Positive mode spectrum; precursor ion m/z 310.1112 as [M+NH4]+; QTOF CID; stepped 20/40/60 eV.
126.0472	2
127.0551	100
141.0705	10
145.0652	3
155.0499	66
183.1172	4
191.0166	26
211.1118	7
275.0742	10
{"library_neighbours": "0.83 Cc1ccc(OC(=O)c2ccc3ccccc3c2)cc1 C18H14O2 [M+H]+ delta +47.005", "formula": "C15H16O4S", "fragments": "275.0742 C15H15O3S+, 191.0166 C10H7O2S+, 127.0551 C10H7+", "name": "2-(naphthalene-2-sulfonyl)pentanoic acid", "smiles": "CCCC(C(=O)O)S(=O)(=O)c1ccc2ccccc2c1"}
